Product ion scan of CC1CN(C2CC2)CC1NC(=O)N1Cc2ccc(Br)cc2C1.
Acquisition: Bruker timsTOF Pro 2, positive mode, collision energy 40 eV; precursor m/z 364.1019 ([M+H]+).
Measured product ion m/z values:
167.118 (999, C9H15N2O+), 124.113 (749, C8H14N+), 223.971 (321, C9H7BrNO+), 125.072 (232, C6H9N2O+), 117.057 (78, C8H7N+), 197.992 (77, C8H9BrN+), 122.096 (34, C8H12N+), 109.088 (32, C7H11N+), 94.065 (32, C6H8N+), 84.081 (25, C5H10N+), 91.055 (23, C7H7+), 82.066 (21, C5H8N+)
Ion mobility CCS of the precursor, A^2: 184.2
